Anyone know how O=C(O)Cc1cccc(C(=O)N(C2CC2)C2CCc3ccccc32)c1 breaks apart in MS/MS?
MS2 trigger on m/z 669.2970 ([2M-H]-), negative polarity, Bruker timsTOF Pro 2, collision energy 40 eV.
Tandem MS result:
115.056  6% (C9H7-); 174.092  85% (C11H12NO-); 290.155  100% (C20H20NO-)
CCS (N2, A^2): 253.4
